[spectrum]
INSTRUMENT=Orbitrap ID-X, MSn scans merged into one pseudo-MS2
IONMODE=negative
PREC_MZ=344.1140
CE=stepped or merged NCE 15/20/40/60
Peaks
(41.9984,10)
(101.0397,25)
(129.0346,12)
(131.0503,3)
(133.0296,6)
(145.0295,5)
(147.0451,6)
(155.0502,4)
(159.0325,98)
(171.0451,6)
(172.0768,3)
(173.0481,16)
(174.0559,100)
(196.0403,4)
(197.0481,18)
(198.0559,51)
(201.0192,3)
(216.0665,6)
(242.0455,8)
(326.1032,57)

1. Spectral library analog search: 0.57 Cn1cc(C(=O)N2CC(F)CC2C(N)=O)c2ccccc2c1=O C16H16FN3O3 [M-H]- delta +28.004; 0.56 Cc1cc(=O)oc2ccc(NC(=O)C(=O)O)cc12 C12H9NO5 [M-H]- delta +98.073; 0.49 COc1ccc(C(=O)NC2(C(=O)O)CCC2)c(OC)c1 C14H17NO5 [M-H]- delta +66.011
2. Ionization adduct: [M-H]-
3. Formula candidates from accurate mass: C14H15F4N5O (0.0 ppm), C18H19NO6 (+0.1 ppm), C16H21F2NO3S (+0.7 ppm); 34 CHNOPSFCl formulas within 5 ppm
4. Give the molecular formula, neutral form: C18H19NO6
5. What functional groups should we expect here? ester, ketone, alcohol, benzene ring
6. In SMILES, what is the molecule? CC1=C(C(=O)OCC2CCCO2)C2(O)C(=O)c3ccccc3C2(O)N1
